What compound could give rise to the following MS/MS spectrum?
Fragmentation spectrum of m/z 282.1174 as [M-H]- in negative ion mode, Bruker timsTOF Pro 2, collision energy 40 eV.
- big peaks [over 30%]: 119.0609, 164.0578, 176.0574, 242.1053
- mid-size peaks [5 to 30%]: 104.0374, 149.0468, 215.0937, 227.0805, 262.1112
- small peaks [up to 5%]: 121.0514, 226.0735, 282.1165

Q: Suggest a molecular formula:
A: C12H15F2N5O
Q: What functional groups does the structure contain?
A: aniline nitrogen; piperidine; pyrazole; pyrimidine
Q: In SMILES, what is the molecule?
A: CC1CN(c2nc3c(cnn3C)c(=O)[nH]2)CCC1(F)F
